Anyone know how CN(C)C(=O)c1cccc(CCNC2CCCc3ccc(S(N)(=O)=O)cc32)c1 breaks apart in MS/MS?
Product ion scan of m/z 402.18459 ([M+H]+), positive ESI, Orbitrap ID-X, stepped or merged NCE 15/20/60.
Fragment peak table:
<pre>
72.04425   0.09 (C3H6NO+)
91.05408   0.03 (C7H7+)
103.05410   0.03 (C8H7+)
105.06972   0.02 (C8H9+)
120.08067   0.04 (C8H10N+)
121.06472   0.02 (C8H9O+)
129.06985   0.03 (C10H9+)
130.07767   0.20 (C10H10+)
131.04905   0.22 (C9H7O+)
133.06475   0.09 (C9H9O+)
148.07563   0.25 (C9H10NO+)
176.10718   0.11 (C11H14NO+)
193.13347   1.00 (C11H17N2O+)
210.05856   0.06 (C10H12NO2S+)
211.14433   0.04
402.18469   0.02 (C21H28N3O3S+)
</pre>
